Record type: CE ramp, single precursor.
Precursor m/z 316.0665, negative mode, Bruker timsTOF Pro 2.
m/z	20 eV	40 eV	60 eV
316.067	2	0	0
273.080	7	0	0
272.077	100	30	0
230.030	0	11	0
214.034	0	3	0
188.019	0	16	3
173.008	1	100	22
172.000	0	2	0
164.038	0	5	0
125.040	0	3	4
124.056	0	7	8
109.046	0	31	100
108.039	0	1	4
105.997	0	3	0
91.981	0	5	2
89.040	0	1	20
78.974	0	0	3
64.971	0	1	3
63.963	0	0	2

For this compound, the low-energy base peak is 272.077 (C12H15FNO3S-) and the high-energy base peak is 109.046 (C7H6F-).
Ionization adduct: [M-H]-. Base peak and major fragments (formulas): 272.077 C12H15FNO3S-, 230.030 C9H9FNO3S-, 188.019 C7H7FNO2S-, 173.008 C7H6FO2S-, 109.046 C7H6F-, 89.040 C7H5-. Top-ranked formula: C13H16FNO5S. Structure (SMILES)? Cc1ccc(S(=O)(=O)N2CCOCC2CC(=O)O)cc1F.
